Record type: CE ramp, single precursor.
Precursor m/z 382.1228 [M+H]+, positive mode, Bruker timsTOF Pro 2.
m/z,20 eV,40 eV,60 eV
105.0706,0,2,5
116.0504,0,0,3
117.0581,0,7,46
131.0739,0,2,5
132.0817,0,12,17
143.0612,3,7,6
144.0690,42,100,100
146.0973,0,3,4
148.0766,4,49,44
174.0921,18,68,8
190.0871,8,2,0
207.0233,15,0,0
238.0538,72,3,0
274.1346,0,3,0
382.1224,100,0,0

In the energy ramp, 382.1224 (C20H20N3O3S+) starts as the base peak and 144.0690 (C9H8N2+) ends as it.
- Peak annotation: 238.0538 C11H12NO3S+, 174.0921 C11H12NO+, 148.0766 C9H10NO+, 144.0690 C9H8N2+, 132.0817 C9H10N+, 117.0581 C8H7N+
- What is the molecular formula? C20H19N3O3S
- Proposed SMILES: CC(=O)N1c2ccc(S(=O)(=O)Nc3cccc4cccnc34)cc2CC1C
